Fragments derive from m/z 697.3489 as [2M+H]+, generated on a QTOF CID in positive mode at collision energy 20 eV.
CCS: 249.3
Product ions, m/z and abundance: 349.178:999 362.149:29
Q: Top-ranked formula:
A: C19H20N6O
